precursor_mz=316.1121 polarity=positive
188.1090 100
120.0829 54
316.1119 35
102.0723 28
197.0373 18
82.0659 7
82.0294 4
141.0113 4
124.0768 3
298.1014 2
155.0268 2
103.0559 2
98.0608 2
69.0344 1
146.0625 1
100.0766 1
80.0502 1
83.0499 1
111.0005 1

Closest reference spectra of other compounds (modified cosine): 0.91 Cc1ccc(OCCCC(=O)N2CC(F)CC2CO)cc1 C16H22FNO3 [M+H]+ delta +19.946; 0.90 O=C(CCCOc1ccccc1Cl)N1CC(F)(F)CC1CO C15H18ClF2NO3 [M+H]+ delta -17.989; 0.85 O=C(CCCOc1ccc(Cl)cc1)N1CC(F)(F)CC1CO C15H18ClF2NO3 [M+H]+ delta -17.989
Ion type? [M+H]+
neutral_monoisotopic_mass: 315.1037
Candidate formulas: C14H11F2N7 (+1.3 ppm), C15H19ClFNO3 (+3.4 ppm), C15H22ClNO2S (-3.7 ppm), C17H18NO3P (+7.6 ppm); 48 CHNOPSFCl formulas within 10 ppm
What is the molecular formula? C15H19ClFNO3
Structure, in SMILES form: c1ccc(OCCCC(=O)N2CC(F)CC2CO)c(Cl)c1
Putative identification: 4-(2-chlorophenoxy)-1-[4-fluoro-2-(hydroxymethyl)pyrrolidin-1-yl]butan-1-one
MS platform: Bruker timsTOF Pro 2
Collision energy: 20/40/60 eV combined
